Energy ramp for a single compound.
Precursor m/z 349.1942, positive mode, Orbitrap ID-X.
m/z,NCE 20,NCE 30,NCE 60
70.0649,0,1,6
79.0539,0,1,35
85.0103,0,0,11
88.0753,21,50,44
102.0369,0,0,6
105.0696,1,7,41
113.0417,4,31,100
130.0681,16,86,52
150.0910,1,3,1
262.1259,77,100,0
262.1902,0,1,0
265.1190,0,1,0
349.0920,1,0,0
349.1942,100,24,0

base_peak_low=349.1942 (C19H29N2O2S+); base_peak_high=113.0417 (C6H9S+)
ADDUCT	[M+H]+
FRAGMENTS	262.1259 C15H20NOS+; 130.0681 C6H12NS+; 113.0417 C6H9S+; 105.0696 C8H9+; 88.0753 C4H10NO+; 85.0103 C4H5S+; 79.0539 C6H7+
FORMULA	C19H28N2O2S
SMILES	Cc1cccc(CC(=O)NCC2(N3CCOCC3)CCSCC2)c1
